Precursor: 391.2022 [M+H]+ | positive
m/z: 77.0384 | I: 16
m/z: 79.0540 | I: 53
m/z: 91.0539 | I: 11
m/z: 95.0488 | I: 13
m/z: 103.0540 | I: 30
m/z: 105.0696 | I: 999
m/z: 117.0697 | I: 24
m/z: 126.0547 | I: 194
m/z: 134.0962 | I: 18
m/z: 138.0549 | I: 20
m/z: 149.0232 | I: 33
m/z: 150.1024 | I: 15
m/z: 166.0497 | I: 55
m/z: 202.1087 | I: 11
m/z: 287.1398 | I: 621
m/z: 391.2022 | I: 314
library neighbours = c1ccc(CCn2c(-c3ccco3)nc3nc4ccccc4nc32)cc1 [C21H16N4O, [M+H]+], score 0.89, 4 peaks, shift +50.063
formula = C24H26N2O3
fragments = 287.1398 C16H19N2O3+; 166.0497 C8H8NO3+; 126.0547 C6H8NO2+; 105.0696 C8H9+; 79.0540 C6H7+
rdbe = 13
smiles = Cc1ccc(COc2cn(CC(=O)NCCc3ccccc3)c(C)cc2=O)cc1
instrument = Orbitrap ID-X
collision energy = merged NCE 20/30/60
